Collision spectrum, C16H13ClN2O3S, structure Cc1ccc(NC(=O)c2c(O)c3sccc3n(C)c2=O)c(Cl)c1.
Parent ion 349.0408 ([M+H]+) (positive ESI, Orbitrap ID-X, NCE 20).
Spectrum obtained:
strong (>30%): 142.0417 [C7H9ClN+] 208.0065 [C9H6NO3S+] 226.0171
